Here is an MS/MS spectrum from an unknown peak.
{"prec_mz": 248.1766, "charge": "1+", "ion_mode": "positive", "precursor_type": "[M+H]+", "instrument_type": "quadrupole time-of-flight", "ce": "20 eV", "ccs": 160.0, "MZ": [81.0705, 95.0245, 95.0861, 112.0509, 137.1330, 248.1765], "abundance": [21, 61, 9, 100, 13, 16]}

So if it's [M+H]+, the molecule itself is 248.1766 - 1.0073 = 247.1693 Da.
For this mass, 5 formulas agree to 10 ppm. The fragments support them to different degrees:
C12H26NO2P -3.2 ppm, 100%
C14H21N3O +3.5 ppm, 100%
C13H26ClNO -3.9 ppm, 30%
C7H18FN9 +9.7 ppm, 64%
Coverage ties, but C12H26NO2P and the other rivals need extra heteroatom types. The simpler C14H21N3O is right (+3.5 ppm; RDBE 6).
Explaining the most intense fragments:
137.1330 C10H17+, loss of C4H5N3O
112.0509 C4H6N3O+, loss of C10H16
95.0861 C7H11+, loss of C7H11N3O
95.0245 C4H3N2O+, loss of C10H19N
81.0705 C6H9+, loss of C8H13N3O
Annotated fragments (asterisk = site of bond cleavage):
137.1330 *C1CCCCC12CCCC2
112.0509 *NC(=O)c1cc[nH]n1
95.0861 *CCC1(*)CCCC1
95.0245 *C(=O)c1cc[nH]n1
This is N-{spiro[4.5]decan-6-yl}-1H-pyrazole-3-carboxamide (C14H21N3O): O=C(NC1CCCCC12CCCC2)c1cc[nH]n1
Spatial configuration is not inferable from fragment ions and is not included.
